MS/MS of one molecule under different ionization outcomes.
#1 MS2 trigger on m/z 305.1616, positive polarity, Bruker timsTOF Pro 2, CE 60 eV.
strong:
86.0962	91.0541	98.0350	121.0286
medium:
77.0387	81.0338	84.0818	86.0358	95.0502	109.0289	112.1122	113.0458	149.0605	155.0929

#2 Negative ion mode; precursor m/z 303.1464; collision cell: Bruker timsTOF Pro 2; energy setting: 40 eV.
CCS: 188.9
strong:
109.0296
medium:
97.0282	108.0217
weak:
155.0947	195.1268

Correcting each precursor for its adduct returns 304.1543 from 305.1616 as [M+H]+; 304.1537 from 303.1464 as [M-H]-.
Q: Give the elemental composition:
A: C15H20N4O3
Q: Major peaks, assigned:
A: from the [M+H]+ precursor, 121.0286 C7H5O2+; 112.1122 C7H14N+; 98.0350 C3H4N3O+; 91.0541 C7H7+; 86.0962 C5H12N+
Q: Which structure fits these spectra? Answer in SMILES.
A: CCCN(Cc1nc(=O)[nH][nH]1)CC1COc2ccccc2O1
